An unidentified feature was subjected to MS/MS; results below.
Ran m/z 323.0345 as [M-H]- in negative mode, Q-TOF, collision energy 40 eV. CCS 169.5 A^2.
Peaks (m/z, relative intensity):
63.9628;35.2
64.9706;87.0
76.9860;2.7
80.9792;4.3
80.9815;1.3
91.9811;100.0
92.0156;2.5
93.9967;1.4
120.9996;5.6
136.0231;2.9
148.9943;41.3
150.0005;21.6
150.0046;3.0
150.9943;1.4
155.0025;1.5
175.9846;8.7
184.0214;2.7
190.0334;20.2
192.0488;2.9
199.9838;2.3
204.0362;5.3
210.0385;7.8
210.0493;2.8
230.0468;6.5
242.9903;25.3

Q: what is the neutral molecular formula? C11H14F2N2O3S2. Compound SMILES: CNS(=O)(=O)c1csc(C(=O)N(CC(F)F)C2CC2)c1.
